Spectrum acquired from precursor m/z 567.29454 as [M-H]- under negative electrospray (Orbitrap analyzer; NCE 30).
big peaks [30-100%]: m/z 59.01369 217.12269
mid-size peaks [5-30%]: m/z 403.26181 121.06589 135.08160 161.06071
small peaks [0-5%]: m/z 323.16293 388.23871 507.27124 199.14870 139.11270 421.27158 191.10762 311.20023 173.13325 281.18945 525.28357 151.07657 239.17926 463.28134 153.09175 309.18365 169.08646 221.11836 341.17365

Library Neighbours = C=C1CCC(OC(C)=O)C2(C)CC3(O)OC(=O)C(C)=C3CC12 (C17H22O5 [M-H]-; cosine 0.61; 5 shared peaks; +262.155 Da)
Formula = C33H44O8
Precursor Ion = C33H43O8-
Fragments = 403.26181 C28H35O2-, 217.12269 C14H17O2-, 59.01369 C2H3O2-
Class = Lipids and lipid-like molecules > Steroids and steroid derivatives > Steroid esters
Name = helvolic acid
Smiles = CC(=O)OC1CC2(C)C(CCC3C4(C)C=CC(=O)C(C)C4C(OC(C)=O)C(=O)C32C)C1=C(CCC=C(C)C)C(=O)O
Main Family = Trichocomaceae
